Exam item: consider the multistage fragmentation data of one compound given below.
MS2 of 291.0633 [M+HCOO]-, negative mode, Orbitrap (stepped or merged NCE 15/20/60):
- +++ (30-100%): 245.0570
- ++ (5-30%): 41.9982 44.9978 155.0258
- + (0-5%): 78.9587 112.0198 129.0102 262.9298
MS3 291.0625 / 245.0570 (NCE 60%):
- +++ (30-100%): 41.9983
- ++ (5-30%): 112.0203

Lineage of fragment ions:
C10H12FN2O7-, minus CH2O2 gives C9H10FN2O5-
- Which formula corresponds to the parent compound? C9H11FN2O5
- Please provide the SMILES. O=c1[nH]c(=O)n(C2CC(O)C(CO)O2)cc1F
- Name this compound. floxuridine
